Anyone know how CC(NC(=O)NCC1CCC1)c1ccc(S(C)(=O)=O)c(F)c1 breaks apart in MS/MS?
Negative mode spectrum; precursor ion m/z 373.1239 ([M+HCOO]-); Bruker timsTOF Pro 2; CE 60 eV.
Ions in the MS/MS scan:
89.039/51; 102.035/6; 105.034/4; 122.040/24; 153.001/87
173.008/100; 186.005/4; 233.106/9
Ion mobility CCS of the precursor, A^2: 188.7
